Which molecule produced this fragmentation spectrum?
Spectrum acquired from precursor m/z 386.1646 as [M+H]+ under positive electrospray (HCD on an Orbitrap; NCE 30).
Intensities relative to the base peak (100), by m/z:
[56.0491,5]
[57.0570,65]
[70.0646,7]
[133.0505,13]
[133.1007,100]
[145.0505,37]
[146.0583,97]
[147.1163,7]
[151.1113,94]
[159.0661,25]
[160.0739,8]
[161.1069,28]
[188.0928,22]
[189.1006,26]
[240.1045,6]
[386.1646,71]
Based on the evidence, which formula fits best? C19H23N5O2S. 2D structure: N#Cc1nccnc1N1CC(N(C)S(=O)(=O)c2c(C)c(C)cc(C)c2C)C1.
